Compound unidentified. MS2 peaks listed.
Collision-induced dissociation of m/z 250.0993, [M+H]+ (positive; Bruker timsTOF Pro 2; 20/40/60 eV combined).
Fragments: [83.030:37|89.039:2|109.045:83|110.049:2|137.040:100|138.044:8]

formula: C12H12FN3O2
smiles: Cc1nc(CNC(=O)c2cc(F)ccc2C)no1
